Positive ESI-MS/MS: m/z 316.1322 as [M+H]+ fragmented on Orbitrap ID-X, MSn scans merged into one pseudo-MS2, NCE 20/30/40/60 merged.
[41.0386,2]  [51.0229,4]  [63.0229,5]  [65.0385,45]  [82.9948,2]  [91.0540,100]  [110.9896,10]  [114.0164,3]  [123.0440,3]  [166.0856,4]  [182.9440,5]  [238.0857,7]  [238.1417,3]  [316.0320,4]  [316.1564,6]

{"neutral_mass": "315.1259", "candidate_formulas": "C8H22ClN7O2S (+1.6 ppm), C11H15F2N7O2 (-1.9 ppm), C10H19F2N3O6 (+2.3 ppm), C21H17NO2 (-3.2 ppm), C13H24ClF2NOS (+4.5 ppm); 21 CHNOPSFCl formulas within 5 ppm", "formula": "C21H17NO2", "fragments": "238.0857 C15H12NO2+, 91.0540 C7H7+", "neutral_losses": "C6H6 (benzene) to 238.0857", "smiles": "N#Cc1c(OCc2ccccc2)cccc1OCc1ccccc1", "name": "2,6-DIBENZYLOXYBENZONITRILE"}
